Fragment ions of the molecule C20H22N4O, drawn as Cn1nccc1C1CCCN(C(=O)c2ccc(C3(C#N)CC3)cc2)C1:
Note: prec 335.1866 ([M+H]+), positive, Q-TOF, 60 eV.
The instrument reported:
30-100%: 115.055 [C9H7+]. 5-30%: 170.061 [C11H8NO+]; 142.065 [C10H8N+]; 141.058 [C10H7N+]; 140.050 [C10H6N+]; 116.052. 0-5%: 95.060 [C5H7N2+]; 89.039 [C7H5+].
CCS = 174.8
